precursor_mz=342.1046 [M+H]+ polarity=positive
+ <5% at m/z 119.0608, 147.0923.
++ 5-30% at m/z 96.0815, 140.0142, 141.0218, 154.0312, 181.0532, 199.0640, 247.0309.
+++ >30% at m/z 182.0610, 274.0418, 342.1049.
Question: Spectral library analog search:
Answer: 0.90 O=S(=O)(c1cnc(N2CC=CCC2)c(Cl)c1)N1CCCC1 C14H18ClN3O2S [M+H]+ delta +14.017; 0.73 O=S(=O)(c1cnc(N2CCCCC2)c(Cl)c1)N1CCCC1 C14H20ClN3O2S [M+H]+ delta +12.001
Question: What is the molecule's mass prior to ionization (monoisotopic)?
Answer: 341.0965
Question: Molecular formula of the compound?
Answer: C15H20ClN3O2S
Question: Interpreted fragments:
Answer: 274.0418 C10H13ClN3O2S+; 247.0309 C9H12ClN2O2S+; 181.0532 C9H10ClN2+; 141.0218 C6H6ClN2+; 119.0608 C7H7N2+; 96.0815 C6H10N+
Question: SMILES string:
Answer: N1(c2ncc(S(=O)(=O)N3CCCC3)cc2Cl)CC=C(C)CC1
Question: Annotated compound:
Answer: 3'-chloro-4-methyl-5'-(pyrrolidine-1-sulfonyl)-3,6-dihydro-2H-1,2'-bipyridine
Question: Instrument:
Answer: Bruker timsTOF Pro 2
Question: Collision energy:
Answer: 20/40/60 eV combined
Question: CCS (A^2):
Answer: 181.1
